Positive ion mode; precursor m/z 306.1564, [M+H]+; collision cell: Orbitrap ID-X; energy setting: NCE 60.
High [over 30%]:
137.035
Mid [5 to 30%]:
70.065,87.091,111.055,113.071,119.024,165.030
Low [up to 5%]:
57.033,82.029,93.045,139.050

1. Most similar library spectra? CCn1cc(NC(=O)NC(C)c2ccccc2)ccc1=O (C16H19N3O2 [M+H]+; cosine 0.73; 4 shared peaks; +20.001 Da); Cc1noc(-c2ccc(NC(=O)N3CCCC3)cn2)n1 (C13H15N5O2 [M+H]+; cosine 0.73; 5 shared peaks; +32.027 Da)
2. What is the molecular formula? C14H19N5O3
3. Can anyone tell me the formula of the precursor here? C14H20N5O3+
4. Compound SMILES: CCC(=O)N1CCC(NC(=O)Nc2ccc(C(N)=O)nc2)C1
